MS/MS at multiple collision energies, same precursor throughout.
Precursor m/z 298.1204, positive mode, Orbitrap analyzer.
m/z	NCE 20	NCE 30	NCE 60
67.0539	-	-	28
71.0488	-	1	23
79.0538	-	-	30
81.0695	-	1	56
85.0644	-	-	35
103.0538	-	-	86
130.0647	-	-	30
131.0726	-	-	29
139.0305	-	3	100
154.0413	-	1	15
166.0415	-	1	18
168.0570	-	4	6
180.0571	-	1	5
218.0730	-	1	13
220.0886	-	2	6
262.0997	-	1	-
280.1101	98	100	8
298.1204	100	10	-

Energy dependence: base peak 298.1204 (C15H21ClNO3+) at low CE -> 139.0305 (C8H8Cl+) at high CE.
Which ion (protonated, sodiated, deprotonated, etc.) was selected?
[M+H]+
Key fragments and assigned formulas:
280.1101 C15H19ClNO2+, 218.0730 C13H13ClN+, 166.0415 C9H9ClN+, 154.0413 C8H9ClN+, 139.0305 C8H8Cl+, 131.0726 C9H9N+, 130.0647 C9H8N+, 103.0538 C8H7+
Molecular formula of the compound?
C15H20ClNO3
Connectivity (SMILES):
O=C(O)CC1CCN(CC(O)c2cccc(Cl)c2)CC1
